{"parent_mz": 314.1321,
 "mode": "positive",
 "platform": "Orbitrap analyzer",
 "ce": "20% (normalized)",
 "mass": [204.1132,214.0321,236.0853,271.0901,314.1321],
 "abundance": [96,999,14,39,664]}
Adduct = [M+H]+
Neutral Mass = 313.1249
Precursor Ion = C17H20N3OS+
Fragments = 271.0901 C15H15N2OS+; 214.0321 C12H8NOS+; 204.1132 C11H14N3O+
Formula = C17H19N3OS
Smiles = CN1CCN(C(=O)c2cccnc2Sc2ccccc2)CC1
Name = 1-methyl-4-{[2-(phenylsulfanyl)-3-pyridinyl]carbonyl}piperazine
